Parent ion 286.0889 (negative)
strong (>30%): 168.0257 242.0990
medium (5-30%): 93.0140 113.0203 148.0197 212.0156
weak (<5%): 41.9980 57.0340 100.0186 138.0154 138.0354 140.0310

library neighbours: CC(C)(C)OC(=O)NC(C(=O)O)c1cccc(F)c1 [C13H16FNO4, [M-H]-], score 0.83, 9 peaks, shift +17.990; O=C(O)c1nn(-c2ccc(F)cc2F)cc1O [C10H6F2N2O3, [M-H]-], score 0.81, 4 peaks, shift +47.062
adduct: [M-H]-
neutral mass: 287.0969
candidate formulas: C9H20ClFN3O2P (-1.4 ppm), C13H15F2NO4 (-2.6 ppm), C8H18FN3O5S (+3.7 ppm), C11H15ClFN5O (+4.4 ppm); 17 CHNOPSFCl formulas within 5 ppm
formula: C13H15F2NO4
fragments: 242.0990 C12H14F2NO2-, 140.0310 C7H4F2N-, 113.0203 C6H3F2-, 93.0140 C6H2F-, 57.0340 C3H5O-
smiles: CC(C)(C)OC(=O)NC(C(=O)O)c1ccc(F)cc1F
instrument: Orbitrap ID-X
collision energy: merged NCE 15/20/60
